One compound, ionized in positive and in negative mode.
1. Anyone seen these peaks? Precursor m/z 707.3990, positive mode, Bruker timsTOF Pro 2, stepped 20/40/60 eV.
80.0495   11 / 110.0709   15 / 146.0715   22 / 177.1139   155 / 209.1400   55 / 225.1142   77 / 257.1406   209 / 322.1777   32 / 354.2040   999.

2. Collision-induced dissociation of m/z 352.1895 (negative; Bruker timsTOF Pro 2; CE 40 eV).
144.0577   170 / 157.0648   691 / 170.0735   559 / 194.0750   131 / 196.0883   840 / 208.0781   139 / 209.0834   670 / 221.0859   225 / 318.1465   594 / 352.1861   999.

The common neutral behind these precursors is 353.1959 from 707.3990 as [2M+H]+, 353.1968 from 352.1895 as [M-H]-.
Provide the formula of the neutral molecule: C18H23N7O. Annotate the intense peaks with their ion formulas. from the [M-H]- precursor, 318.1465 C17H16N7-; 209.0834 C12H9N4-; 196.0883 C12H10N3-; 170.0735 C10H8N3-; 144.0577 C8H6N3-. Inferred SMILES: c1(-c2cccnc2)c[nH]c(C2CC(OC)CN2Cc2nnc(C)n2C)n1.
